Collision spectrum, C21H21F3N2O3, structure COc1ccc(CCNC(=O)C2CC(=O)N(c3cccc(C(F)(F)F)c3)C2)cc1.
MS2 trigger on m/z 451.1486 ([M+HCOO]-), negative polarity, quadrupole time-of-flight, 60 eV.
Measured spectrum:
mz,intensity
70.0300,16
98.0249,100
106.0413,18
199.0614,3
199.0673,5
204.1027,7
232.0984,19
